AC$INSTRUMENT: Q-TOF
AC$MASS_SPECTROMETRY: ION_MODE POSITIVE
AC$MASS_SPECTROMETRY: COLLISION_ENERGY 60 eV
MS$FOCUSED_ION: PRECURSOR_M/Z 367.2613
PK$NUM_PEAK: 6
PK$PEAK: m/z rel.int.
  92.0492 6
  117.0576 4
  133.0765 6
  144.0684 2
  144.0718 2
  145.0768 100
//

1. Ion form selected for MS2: [M+H]+
2. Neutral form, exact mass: 366.2532
3. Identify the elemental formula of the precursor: C21H31N6+
4. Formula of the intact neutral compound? C21H30N6
5. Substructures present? tertiary amine, pyridine, piperidine, imidazole, pyrazole
6. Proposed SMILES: N(C)(Cc1cnc2c(C)cccn12)CC1CCCN(C)C1c1cnn(C)c1
